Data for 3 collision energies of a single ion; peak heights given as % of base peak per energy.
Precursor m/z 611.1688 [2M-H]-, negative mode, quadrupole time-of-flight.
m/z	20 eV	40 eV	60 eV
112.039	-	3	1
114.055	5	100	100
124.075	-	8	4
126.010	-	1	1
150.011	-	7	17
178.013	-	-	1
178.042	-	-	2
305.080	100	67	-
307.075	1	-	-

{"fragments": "114.055 C5H8NO2-", "formula": "C14H15ClN4O2", "smiles": "O=C(O)C1CCCN1Cc1cn(-c2ccc(Cl)cc2)nn1"}
